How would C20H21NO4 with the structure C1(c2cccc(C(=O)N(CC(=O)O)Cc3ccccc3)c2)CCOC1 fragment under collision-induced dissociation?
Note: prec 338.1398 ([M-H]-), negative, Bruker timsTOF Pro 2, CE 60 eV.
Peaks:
above 30% of base peak: 147.0811 [C10H11O-] / 91.0558 [C7H7-]
5-30%: 186.0906 [C12H12NO-] / 171.0814 / 131.0405 / 131.0369 / 116.0498 [C8H6N-] / 102.0336 [C7H4N-]
